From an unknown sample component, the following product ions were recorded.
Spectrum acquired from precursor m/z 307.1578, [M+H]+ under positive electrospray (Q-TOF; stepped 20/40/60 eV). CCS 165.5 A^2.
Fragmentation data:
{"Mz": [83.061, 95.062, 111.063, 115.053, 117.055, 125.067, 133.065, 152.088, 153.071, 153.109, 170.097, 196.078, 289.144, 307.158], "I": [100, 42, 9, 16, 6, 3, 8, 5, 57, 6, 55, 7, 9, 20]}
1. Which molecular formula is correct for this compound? C15H19FN4O2
2. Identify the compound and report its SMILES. CC(O)C(NC(=O)NCc1cnn(C)c1)c1ccccc1F
